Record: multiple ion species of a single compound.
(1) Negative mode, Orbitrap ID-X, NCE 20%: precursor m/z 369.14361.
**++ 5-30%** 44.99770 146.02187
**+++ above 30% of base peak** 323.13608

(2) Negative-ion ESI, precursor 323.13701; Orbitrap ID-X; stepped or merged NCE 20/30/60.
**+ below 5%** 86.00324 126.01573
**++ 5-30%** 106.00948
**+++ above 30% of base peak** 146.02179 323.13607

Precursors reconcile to 324.1454 from 369.14361 as [M+HCOO]-, 324.1443 from 323.13701 as [M-H]-.
{"formula": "C17H19F3N2O", "fragments": "from the [M-H]- precursor, 146.02179 C6H3F3N-; 106.00948 C6HFN-", "smiles": "C12CC3CC(C1)CC(NC(=O)Nc1ccc(F)c(F)c1F)(C2)C3"}
